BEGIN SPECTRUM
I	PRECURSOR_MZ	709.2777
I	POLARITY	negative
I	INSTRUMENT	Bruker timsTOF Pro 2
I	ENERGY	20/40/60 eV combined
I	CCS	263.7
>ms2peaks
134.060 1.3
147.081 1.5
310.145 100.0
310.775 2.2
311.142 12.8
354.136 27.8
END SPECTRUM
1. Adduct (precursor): [2M-H]-
2. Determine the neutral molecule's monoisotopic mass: 355.1420
3. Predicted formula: C20H21NO5
4. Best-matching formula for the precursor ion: C40H41N2O10-
5. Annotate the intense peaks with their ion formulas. 354.136 C20H20NO5-, 310.145 C19H20NO3-
6. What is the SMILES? O(C)c1cccc(C(NC(=O)c2cccc(C3CCOC3)c2)C(=O)O)c1
